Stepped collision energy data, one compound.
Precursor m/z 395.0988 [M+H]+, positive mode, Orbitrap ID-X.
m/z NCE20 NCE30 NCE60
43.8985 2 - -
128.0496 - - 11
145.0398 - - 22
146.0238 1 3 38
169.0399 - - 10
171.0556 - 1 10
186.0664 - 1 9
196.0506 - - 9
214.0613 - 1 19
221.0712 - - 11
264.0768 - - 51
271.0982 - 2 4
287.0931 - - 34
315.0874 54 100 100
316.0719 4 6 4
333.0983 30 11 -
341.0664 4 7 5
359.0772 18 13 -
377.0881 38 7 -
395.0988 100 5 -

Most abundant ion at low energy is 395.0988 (C19H15N4O6+); at high energy it is 315.0874 (C18H11N4O2+).
- Determine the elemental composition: C19H14N4O6
- Give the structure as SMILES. O=C(O)c1cc(Nc2ccccc2C(=O)O)nc(Nc2ccccc2C(=O)O)n1
